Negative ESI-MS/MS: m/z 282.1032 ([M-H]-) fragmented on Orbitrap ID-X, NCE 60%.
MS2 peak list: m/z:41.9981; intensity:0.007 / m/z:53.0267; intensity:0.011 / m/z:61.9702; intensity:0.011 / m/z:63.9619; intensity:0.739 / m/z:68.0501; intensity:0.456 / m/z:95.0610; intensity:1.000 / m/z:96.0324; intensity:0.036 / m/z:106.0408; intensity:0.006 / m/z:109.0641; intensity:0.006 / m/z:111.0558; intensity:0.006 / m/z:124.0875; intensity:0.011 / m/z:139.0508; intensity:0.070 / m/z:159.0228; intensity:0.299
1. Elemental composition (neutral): C11H17N5O2S
2. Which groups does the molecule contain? aniline nitrogen; sulfonamide; pyrazole
3. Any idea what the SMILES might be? CCc1nn(C)cc1NS(=O)(=O)c1c(C)cnn1C
